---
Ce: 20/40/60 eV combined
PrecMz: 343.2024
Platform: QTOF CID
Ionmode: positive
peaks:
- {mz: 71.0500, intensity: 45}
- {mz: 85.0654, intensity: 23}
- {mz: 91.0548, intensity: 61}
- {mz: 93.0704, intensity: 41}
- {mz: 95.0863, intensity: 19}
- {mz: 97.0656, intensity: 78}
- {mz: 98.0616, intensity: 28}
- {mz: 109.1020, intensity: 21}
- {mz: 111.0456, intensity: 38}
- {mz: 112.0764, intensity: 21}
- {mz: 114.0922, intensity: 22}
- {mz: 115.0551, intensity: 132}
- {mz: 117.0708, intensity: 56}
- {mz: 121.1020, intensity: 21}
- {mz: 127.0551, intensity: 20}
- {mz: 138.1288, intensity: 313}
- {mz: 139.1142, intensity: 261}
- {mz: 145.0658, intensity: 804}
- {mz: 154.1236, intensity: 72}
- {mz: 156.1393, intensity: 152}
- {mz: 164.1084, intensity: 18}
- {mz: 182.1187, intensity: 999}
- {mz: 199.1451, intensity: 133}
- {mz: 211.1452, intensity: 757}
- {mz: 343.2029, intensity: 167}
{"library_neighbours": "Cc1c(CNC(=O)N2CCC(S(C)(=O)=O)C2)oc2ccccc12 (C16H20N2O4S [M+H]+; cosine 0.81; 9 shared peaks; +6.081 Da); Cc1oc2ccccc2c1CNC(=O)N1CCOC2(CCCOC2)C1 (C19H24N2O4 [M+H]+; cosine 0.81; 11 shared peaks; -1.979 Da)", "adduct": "[M+H]+", "candidate_formulas": "C13H26N8OS (+0.3 ppm), C20H26N2O3 (+2.3 ppm), C13H23FN8O2 (+6.8 ppm), C13H31N2O6P (+9.2 ppm), C18H25F3N2O (+9.4 ppm); 39 CHNOPSFCl formulas within 10 ppm", "formula": "C20H26N2O3", "smiles": "C(=O)(NCc1c(C)oc2ccccc12)N1CC(C)(C)C1C1CCCO1", "name": "3,3-dimethyl-N-[(2-methyl-1-benzofuran-3-yl)methyl]-2-(oxolan-2-yl)azetidine-1-carboxamide"}
